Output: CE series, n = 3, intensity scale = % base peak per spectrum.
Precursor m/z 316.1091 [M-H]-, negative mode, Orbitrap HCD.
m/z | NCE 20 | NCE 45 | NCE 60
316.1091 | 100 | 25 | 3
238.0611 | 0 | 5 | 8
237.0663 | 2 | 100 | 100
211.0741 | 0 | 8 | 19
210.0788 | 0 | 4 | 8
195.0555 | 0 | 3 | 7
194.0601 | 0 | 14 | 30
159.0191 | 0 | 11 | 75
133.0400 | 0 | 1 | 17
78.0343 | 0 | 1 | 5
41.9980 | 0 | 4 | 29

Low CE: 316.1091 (C19H14N3O2-) most intense. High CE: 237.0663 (C14H9N2O2-) most intense.
FORMULA: C19H15N3O2
SMILES: O=C(Nc1ccc(NC(=O)c2cccnc2)cc1)c1ccccc1
NAME: N-[4-(benzoylamino)phenyl]nicotinamide
